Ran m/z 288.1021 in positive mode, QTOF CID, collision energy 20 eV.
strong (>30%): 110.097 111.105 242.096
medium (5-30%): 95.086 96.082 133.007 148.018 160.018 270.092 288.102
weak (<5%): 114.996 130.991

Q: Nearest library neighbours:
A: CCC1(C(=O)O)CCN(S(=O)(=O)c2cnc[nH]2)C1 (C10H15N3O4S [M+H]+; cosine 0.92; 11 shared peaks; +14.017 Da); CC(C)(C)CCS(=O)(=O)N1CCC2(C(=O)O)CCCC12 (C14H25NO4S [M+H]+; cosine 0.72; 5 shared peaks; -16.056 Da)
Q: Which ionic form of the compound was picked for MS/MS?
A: [M+H]+
Q: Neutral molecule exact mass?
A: 287.0940
Q: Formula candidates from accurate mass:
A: C11H23ClFNS2 (+1.3 ppm), C11H17N3O4S (+2.9 ppm), C12H10FN7O (+6.1 ppm), C8H15F2N3O6 (+6.7 ppm), C12H18FN3S2 (+7.7 ppm); 36 CHNOPSFCl formulas within 10 ppm
Q: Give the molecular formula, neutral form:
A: C11H17N3O4S
Q: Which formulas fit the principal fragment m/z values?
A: 270.092 C11H16N3O3S+, 242.096 C10H16N3O2S+, 160.018 C4H6N3O2S+, 148.018 C3H6N3O2S+, 111.105 C7H13N+, 110.097 C7H12N+, 96.082 C6H10N+, 95.086 C7H11+
Q: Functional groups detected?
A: carboxylic acid, sulfonamide, pyrrolidine, imidazole
Q: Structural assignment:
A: CC(C)C1(C(=O)O)CCN(S(=O)(=O)c2c[nH]cn2)C1
